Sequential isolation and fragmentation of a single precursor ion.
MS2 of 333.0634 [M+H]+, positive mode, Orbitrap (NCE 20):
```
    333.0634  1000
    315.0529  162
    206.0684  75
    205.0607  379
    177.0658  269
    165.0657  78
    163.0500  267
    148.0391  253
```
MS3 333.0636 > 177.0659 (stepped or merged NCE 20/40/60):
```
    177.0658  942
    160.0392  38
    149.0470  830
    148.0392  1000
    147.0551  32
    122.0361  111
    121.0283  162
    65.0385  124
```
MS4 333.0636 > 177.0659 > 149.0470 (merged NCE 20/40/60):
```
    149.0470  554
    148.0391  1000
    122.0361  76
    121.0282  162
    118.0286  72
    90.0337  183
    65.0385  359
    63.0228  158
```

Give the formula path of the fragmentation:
C16H14ClN2O4+ -(C7H5ClO2)-> C9H9N2O2+ -(CH2N)-> C8H7NO2+
Which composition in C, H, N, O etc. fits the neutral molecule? C16H13ClN2O4. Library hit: N-[(E)-1,3-benzodioxol-5-ylmethylideneamino]-2-(3-chlorophenoxy)acetamide. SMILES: O=C(COc1cccc(Cl)c1)NN=Cc1ccc2c(c1)OCO2.
